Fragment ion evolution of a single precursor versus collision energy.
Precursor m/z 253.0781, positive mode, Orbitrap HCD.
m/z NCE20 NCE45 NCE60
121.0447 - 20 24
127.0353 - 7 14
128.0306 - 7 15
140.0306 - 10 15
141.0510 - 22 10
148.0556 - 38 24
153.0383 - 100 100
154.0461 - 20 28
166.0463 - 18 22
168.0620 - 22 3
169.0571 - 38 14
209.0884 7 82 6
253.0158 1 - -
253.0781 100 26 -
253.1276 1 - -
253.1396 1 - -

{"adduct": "[M+H]+", "fragments": "209.0884 C11H11F2N2+", "formula": "C12H10F2N2O2", "smiles": "c1(F)cc(F)ccc1-n1nc(C)c(C(=O)O)c1C"}
